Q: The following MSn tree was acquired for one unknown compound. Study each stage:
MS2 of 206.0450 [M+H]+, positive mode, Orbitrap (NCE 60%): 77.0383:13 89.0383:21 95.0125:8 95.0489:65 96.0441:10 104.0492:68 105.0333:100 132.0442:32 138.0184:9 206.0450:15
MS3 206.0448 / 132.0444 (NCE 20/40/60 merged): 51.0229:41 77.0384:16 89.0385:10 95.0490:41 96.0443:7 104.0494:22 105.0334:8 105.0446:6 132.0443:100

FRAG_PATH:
C10H8NO4+, minus C2H2O3 gives C8H6NO+
Formula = C10H7NO4
Class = Organoheterocyclic compounds / Pyridines and derivatives
Smiles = O=C(O)c1ccc(-c2ccco2)[nH]c1=O
